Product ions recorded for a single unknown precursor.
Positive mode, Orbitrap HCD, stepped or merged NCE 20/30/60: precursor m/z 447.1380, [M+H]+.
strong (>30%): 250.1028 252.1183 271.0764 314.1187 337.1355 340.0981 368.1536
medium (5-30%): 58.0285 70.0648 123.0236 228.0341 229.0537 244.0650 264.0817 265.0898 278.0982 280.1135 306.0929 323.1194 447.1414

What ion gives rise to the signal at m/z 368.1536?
C21H21FN2O3+
What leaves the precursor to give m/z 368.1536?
CH3O2S
Which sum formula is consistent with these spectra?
C22H23FN2O5S
Compound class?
2-arylbenzofuran flavonoids
Which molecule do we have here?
Nesbuvir
Any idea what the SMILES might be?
CNC(=O)c1c(-c2ccc(F)cc2)oc2cc(N(CCO)S(C)(=O)=O)c(C3CC3)cc12
